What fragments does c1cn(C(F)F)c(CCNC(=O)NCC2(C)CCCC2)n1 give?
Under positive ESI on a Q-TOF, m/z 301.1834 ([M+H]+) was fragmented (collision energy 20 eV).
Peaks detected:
moderate [5-30%] at m/z 114.128 [C7H16N+]	301.184 [C14H23F2N4O+].
intense [30-100%] at m/z 162.084 [C6H10F2N3+]	188.064 [C7H8F2N3O+].
CCS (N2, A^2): 173.2
